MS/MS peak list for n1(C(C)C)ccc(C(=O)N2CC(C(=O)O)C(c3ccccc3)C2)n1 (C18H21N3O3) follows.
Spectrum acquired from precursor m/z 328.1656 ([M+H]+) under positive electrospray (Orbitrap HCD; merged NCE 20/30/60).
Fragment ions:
>30% at m/z 95.0239 [C4H3N2O+] 113.0345 137.0711 [C7H9N2O+] 155.0816 328.1657 [C18H22N3O3+].
5-30% at m/z 174.0916 [C11H12NO+].
<5% at m/z 145.0650 [C10H9O+] 310.1555 [C18H20N3O2+].
